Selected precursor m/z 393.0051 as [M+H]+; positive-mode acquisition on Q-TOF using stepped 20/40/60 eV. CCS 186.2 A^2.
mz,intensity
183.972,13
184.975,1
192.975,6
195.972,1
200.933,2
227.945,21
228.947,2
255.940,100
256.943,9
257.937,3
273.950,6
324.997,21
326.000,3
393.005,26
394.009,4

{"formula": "C15H12Cl2F2N2O2S", "precursor_ion": "C15H13Cl2F2N2O2S+", "groups": "amide; benzene ring; pyrrolidine; thiazole; aryl chloride", "smiles": "O=C(c1csc(-c2ccc(Cl)c(Cl)c2)n1)N1CCC(OC(F)F)C1"}
